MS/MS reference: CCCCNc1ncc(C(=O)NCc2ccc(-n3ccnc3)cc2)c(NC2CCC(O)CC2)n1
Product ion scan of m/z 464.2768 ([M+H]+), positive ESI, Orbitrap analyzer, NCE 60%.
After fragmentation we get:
{"productMz": [81.0698, 95.0239, 99.0916, 130.0650, 137.0457, 157.0759, 174.1026, 193.1083, 199.0978, 255.1603, 273.1710, 366.2033], "i": [48, 213, 42, 96, 92, 999, 301, 542, 56, 85, 120, 40]}
